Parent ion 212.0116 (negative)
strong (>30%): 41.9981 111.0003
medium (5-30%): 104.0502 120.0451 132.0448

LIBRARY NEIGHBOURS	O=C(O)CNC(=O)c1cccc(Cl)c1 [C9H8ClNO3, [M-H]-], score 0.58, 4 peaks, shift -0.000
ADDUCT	[M-H]-
FORMULA	C9H8ClNO3
FRAGMENTS	132.0448 C8H6NO-, 120.0451 C7H6NO-, 111.0003 C6H4Cl-, 104.0502 C7H6N-, 41.9981 CNO-
DIAGNOSTIC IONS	41.9981 = cyanate
GROUPS	carboxylic acid, amide, benzene ring, aryl chloride
SMILES	O=C(O)CNC(=O)c1ccc(Cl)cc1
NAME	2-[(4-chlorophenyl)carbonylamino]acetic acid
INSTRUMENT	Orbitrap ID-X
COLLISION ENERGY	NCE 60
